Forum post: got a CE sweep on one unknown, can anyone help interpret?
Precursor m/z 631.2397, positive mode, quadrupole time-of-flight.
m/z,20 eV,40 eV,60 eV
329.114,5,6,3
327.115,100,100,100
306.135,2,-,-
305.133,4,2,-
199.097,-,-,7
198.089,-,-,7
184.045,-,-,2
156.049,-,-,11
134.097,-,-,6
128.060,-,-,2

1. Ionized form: [2M+Na]+
2. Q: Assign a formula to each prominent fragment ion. 156.049 C7H10NOS+
3. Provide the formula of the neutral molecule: C16H20N2O2S
4. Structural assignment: c1cccc(N(CC)C(=O)C(C)SCc2cc(C)on2)c1
